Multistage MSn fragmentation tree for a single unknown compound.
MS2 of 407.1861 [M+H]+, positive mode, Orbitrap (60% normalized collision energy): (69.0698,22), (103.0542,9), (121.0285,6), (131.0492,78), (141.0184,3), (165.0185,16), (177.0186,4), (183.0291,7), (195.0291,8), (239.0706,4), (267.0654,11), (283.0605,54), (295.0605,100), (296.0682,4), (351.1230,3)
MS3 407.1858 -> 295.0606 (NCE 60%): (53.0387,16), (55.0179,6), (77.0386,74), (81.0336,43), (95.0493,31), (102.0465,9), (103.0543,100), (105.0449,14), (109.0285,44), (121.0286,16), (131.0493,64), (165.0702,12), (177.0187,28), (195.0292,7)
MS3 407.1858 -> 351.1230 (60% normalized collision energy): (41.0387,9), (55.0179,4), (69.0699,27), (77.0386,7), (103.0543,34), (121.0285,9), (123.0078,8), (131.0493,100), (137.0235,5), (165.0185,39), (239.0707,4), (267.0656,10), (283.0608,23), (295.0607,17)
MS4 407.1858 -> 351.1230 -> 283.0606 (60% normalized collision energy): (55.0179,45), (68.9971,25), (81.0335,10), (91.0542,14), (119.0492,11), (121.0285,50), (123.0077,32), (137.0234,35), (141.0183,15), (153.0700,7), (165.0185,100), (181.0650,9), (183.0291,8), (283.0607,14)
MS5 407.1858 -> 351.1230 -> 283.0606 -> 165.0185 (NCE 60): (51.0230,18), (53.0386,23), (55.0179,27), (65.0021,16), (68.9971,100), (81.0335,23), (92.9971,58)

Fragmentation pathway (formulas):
C25H27O5+ -(C8H16)-> C17H11O5+
C25H27O5+ -(C4H8)-> C21H19O5+ -(C5H8)-> C16H11O5+
Q: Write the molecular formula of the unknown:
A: C25H26O5
Q: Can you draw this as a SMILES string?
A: CC(C)=CCc1cc(-c2coc3c(CC=C(C)C)c(O)cc(O)c3c2=O)ccc1O
Q: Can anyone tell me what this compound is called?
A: isolupalbigenin
